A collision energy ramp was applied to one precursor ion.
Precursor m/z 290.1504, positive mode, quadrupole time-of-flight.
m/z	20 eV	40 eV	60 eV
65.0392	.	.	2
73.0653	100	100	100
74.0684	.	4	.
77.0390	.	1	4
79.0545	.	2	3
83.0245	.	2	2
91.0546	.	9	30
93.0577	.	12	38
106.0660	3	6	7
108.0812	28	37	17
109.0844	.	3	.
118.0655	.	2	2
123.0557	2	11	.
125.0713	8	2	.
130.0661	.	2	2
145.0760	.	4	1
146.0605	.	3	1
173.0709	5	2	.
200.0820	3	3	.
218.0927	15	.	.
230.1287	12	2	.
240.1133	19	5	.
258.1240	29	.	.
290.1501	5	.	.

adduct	[M+H]+
formula	C15H19N3O3
smiles	COC(C)(C)c1nc(CC(=O)Nc2ccc(C)cc2)no1
name	2-[5-(2-methoxypropan-2-yl)-1,2,4-oxadiazol-3-yl]-N-(4-methylphenyl)acetamide
